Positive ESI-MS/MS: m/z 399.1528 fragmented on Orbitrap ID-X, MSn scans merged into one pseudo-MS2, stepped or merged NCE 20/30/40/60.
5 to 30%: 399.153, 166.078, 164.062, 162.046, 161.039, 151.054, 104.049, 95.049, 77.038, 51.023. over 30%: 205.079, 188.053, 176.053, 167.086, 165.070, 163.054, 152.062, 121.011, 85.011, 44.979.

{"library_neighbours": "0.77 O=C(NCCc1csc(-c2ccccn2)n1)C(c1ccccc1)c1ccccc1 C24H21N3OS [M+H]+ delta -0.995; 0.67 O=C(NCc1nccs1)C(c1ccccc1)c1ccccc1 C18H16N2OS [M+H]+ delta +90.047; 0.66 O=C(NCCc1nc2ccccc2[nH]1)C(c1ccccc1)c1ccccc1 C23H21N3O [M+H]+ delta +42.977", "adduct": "[M+H]+", "formula": "C25H22N2OS", "fragments": "205.079 C11H13N2S+; 188.053 C11H10NS+; 176.053 C10H10NS+; 167.086 C13H11+; 165.070 C13H9+", "rdbe": "16", "smiles": "O=C(NCCc1csc(-c2ccccc2)n1)C(c1ccccc1)c1ccccc1"}
